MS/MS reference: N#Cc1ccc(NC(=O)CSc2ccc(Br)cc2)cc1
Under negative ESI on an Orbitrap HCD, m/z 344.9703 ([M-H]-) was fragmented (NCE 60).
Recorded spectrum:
78.9182 100 Br-
186.9212 37 C6H4BrS-
117.0451 31 C7H5N2-
134.0062 5 C7H4NS-
143.0242 3 C8H3N2O-
102.0343 2 C7H4N-
